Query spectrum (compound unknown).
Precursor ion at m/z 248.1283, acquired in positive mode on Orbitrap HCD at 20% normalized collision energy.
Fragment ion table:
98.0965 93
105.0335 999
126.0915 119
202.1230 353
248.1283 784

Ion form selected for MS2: [M+H]+. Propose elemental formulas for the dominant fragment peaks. 202.1230 C13H16NO+; 126.0915 C7H12NO+; 105.0335 C7H5O+; 98.0965 C6H12N+. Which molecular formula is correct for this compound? C14H17NO3. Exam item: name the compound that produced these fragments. 1-benzoyl-4-methylpiperidine-4-carboxylic acid. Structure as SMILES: CC1(C(=O)O)CCN(C(=O)c2ccccc2)CC1.
